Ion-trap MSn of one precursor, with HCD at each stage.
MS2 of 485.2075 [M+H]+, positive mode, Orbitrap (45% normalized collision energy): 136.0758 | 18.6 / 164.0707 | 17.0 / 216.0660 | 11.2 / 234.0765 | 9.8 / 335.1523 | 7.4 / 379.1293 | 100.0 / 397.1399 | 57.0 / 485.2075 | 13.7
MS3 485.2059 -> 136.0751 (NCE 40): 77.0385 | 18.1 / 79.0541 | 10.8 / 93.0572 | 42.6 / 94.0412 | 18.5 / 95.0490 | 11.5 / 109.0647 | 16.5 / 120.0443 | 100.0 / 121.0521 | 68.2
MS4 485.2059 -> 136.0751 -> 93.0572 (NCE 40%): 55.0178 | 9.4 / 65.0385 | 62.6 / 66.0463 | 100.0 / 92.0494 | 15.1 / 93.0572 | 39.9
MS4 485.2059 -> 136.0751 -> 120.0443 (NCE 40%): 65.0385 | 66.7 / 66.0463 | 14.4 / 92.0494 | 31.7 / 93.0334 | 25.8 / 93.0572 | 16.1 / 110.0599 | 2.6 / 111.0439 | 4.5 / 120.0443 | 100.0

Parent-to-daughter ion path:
C29H29N2O5+ -(C21H19NO4)-> C8H10NO+ -(C2H3O)-> C6H7N+
C29H29N2O5+ -(C21H19NO4)-> C8H10NO+ -(CH4)-> C7H6NO+
FORMULA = C29H28N2O5
SMILES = CCOc1ccc2c(c1)c(=O)c(C(=O)c1ccc(CC)cc1)cn2CC(=O)Nc1ccccc1OC
